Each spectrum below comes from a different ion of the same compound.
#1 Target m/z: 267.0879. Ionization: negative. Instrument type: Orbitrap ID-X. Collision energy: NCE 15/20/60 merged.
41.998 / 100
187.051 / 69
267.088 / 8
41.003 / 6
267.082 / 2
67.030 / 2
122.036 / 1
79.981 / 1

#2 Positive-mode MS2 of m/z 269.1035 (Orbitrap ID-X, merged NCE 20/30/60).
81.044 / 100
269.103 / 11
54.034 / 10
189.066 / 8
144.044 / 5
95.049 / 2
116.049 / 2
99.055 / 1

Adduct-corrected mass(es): 268.0952 from 267.0879 as [M-H]-, 268.0962 from 269.1035 as [M+H]+.
Question: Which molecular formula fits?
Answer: C14H12N4O2
Question: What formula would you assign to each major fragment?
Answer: from the [M+H]+ precursor, 189.066 C10H9N2O2+, 144.044 C9H6NO+, 81.044 C4H5N2+, 54.034 C3H4N+
Question: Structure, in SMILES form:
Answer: c1(-c2cc(C(=O)NCc3cnc[nH]3)on2)ccccc1
